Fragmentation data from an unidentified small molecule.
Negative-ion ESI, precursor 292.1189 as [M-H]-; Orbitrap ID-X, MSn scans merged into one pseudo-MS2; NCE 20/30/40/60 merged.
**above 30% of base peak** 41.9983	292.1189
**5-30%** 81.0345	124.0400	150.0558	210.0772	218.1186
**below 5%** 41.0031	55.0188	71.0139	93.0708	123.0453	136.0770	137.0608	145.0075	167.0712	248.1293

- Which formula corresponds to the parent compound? C15H19NO5
- Structural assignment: Cc1coc(C(=O)NC2CCOC3(C2)CC(C(=O)O)C3)c1
